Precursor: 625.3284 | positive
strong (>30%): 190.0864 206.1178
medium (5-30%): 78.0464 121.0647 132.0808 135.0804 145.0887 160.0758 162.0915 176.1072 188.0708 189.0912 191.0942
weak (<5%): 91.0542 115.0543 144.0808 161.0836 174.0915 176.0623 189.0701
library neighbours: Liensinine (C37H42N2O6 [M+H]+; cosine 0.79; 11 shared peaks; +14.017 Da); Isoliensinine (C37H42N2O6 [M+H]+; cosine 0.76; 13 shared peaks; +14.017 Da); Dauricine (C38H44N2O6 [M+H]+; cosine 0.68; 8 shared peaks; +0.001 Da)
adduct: [M+H]+
neutral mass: 624.3199
formula: C38H44N2O6
fragments: 206.1178 C12H16NO2+; 191.0942 C11H13NO2+; 190.0864 C11H12NO2+; 162.0915 C10H12NO+; 145.0887 C10H11N+
class: Isoquinolines and derivatives / Benzylisoquinolines
smiles: COc1ccc(CC2c3cc(Oc4cc(CC5c6cc(OC)c(OC)cc6CCN5C)ccc4O)c(OC)cc3CCN2C)cc1
name: Neferine
instrument: Orbitrap ID-X, MSn scans merged into one pseudo-MS2
collision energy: stepped or merged NCE 20/40/45/60
